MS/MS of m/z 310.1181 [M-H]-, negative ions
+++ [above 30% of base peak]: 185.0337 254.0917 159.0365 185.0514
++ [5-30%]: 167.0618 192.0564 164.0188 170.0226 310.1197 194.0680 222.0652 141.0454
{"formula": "C15H16F3N3O", "precursor_ion": "C15H15F3N3O-", "groups": "amide, aniline nitrogen, nitrile, benzene ring, pyrrolidine, trifluoromethyl", "smiles": "c1c(C#N)ccc(C(F)(F)F)c1NC1CCN(C(=O)CC)C1", "instrument": "Bruker timsTOF Pro 2", "collision_energy": "40 eV", "ccs": "169.7"}
